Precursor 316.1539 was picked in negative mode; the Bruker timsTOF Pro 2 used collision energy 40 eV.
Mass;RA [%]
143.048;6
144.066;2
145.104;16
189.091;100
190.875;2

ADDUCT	[M-H]-
CANDIDATE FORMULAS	C19H24FNS (-0.5 ppm), C8H25Cl2N9 (+0.6 ppm), C13H24ClN5O2 (-2.1 ppm), C18H23NO4 (-4.8 ppm), C14H27N3OS2 (+5.1 ppm); 27 CHNOPSFCl formulas within 10 ppm
FORMULA	C18H23NO4
PRECURSOR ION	C18H22NO4-
FRAGMENTS	189.091 C12H13O2-, 143.048 C10H7O-
RDBE	8
SMILES	O=C(O)CC1CN(C(=O)CC2CCCc3ccccc32)CCO1
